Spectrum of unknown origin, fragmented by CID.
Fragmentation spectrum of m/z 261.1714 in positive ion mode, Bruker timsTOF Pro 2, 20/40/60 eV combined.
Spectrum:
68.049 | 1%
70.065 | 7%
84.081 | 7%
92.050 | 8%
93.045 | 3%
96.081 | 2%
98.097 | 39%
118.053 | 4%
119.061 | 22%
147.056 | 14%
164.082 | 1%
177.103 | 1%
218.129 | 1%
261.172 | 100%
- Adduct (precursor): [M+H]+
- Empirical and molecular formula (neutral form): C14H20N4O
- Identify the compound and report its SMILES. CN1CCCC1CNC(=O)c1cnc(C2CC2)nc1
